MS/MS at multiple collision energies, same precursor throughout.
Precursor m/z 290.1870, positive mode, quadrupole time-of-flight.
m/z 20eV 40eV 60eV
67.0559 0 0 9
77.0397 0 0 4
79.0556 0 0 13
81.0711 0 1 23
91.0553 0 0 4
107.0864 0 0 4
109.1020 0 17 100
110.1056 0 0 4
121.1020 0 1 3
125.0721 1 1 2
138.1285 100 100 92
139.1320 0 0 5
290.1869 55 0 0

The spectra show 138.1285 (C9H16N+) as the strongest signal at low energy, with 109.1020 (C8H13+) taking its place at high energy.
Adduct	[M+H]+
Formula	C16H23N3O2
Smiles	O=C(NCc1cncc(O)c1)C1NCCC2CCCCC21
